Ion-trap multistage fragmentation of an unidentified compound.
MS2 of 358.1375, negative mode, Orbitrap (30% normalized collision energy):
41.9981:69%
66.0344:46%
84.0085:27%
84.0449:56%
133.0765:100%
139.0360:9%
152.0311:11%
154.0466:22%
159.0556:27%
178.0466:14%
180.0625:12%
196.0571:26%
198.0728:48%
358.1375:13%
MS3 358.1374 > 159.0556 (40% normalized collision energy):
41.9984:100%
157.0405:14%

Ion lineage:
C19H18F2N3O2- -(C10H11F2NO)-> C9H7N2O-
Q: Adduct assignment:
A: [M-H]-
Q: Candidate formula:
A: C19H19F2N3O2
Q: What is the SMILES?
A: O=C(Nc1ccc2c(n1)CCC2)N1CC(O)CC1c1ccc(F)c(F)c1
